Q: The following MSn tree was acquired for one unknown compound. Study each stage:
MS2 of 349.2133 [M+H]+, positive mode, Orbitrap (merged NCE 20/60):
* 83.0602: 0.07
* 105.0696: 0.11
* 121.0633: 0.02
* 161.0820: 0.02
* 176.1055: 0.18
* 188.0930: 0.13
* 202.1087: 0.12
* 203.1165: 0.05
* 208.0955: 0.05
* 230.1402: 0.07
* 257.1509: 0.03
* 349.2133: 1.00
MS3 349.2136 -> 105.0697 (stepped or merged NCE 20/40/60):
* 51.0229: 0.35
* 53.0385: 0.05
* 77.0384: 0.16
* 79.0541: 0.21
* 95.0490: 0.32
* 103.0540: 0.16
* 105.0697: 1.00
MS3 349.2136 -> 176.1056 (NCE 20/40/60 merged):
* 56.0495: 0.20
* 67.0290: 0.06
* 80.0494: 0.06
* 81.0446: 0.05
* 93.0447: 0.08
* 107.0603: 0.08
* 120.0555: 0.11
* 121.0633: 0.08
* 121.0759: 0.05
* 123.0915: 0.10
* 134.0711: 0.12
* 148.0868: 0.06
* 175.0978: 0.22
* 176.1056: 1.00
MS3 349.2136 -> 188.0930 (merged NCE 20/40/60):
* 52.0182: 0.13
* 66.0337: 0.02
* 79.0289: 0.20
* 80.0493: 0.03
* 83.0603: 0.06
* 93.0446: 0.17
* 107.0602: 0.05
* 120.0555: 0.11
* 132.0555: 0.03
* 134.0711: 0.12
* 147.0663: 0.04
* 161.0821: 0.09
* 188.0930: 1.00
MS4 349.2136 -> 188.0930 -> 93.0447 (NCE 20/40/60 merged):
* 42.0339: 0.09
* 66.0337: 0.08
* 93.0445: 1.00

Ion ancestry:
C20H25N6+ -(C12H16N6)-> C8H9+
C20H25N6+ -(C11H13N2)-> C9H12N4+
C20H25N6+ -(C11H15N)-> C9H10N5+
1. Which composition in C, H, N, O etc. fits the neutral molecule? C20H24N6
2. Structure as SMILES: C1CN(c2cc(-n3ccnc3C)ncn2)CCN1CCc1ccccc1
